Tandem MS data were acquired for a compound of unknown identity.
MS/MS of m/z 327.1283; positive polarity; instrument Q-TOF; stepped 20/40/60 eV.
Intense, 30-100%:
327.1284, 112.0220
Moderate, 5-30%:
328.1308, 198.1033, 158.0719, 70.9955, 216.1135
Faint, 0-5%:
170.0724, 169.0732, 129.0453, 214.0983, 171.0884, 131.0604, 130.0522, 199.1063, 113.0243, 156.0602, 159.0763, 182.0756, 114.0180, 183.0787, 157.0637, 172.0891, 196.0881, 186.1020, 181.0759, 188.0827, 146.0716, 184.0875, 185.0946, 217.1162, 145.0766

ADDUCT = [M+H]+
NEUTRAL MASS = 326.1201
PRECURSOR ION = C17H19N4OS+
FORMULA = C17H18N4OS
RDBE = 11
GROUPS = aniline nitrogen; pyridine; pyrrolidine; thiazole
SMILES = Cc1nc(COC2CCN(c3ccnc4ccncc34)C2)cs1
